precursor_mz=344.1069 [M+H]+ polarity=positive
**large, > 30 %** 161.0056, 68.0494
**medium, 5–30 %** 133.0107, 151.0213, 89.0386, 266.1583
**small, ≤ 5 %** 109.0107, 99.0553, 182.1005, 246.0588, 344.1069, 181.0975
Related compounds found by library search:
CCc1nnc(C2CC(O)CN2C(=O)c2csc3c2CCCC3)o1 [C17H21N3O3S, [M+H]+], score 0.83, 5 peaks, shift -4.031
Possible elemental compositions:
C17H17N3O3S (+1.6 ppm), C8H17F4N3O7 (-1.9 ppm), C12H12F3N7O2 (-2.4 ppm), C18H10FN7 (+4.2 ppm), C10H11F6N7 (+4.7 ppm); 37 CHNOPSFCl formulas within 5 ppm
Which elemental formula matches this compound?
C17H17N3O3S
Annotated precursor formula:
C17H18N3O3S+
Which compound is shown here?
(3R,5R)-1-(1-benzothiophene-3-carbonyl)-5-(5-ethyl-1,3,4-oxadiazol-2-yl)pyrrolidin-3-ol
Report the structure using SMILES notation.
CCc1nnc(C2CC(O)CN2C(=O)c2csc3ccccc23)o1
Instrument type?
Orbitrap ID-X
Energy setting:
merged NCE 20/30/60
